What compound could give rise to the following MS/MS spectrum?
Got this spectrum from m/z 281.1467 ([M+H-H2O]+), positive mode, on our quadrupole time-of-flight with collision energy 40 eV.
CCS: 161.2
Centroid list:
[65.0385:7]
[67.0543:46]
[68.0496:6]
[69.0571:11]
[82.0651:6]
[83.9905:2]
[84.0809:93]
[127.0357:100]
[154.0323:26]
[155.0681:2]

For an [M+H-H2O]+ ion, the uncharged species has mass 281.1467 + 17.0033 = 298.1500 Da.
Tolerance 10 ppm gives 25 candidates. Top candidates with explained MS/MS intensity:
C15H20F2N2O2 +2.4 ppm, 99%
C9H22N4O7 +3.8 ppm, 97%
C8H17F3N8O +7.5 ppm, 99%
Fragment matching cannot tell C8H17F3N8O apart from C15H20F2N2O2; the correct formula is C15H20F2N2O2 (+2.4 ppm, RDBE 6).
Consistent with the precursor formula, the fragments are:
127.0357 C7H5F2+, loss of C8H14N2O
84.0809 C5H10N+, loss of C10H9F2NO
82.0651 C5H8N+, loss of C10H11F2NO
69.0571 C4H7N+, loss of C11H12F2NO
68.0496 C4H6N+, loss of C11H13F2NO
67.0543 C5H7+, loss of C10H12F2N2O
65.0385 C5H5+, loss of C10H14F2N2O
Observed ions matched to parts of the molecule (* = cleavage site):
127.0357 *C(*)c1ccc(F)c(F)c1
84.0809 *NCC(*)C1CC1
82.0651 *NCC(*)C1CC1
67.0543 *CC(*)C1CC1
The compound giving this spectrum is 3-(2-cyclopropyl-2-hydroxyethyl)-1-[2-(3,4-difluorophenyl)propyl]urea, C15H20F2N2O2, SMILES C(C)(CNC(=O)NCC(O)C1CC1)c1ccc(F)c(F)c1.
